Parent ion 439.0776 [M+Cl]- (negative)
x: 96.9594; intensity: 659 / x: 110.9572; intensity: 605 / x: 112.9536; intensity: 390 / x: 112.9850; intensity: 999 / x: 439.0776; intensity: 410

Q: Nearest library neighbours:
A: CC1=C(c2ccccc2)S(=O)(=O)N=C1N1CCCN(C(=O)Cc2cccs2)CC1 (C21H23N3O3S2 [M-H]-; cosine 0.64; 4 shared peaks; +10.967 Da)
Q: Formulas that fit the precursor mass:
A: C16H28Cl2FO4P (-1.1 ppm), C19H21ClN4O2S (+2.0 ppm), C21H21FO5S (-2.9 ppm), C19H15F3N4O3 (-3.5 ppm); 98 CHNOPSFCl formulas within 5 ppm
Q: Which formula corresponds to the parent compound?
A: C19H15F3N4O3
Q: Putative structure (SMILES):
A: O=C(Cn1cnc2ccccc2c1=O)N1CC(Oc2ccnc(C(F)(F)F)c2)C1
Q: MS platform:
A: Orbitrap ID-X
Q: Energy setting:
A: NCE 15
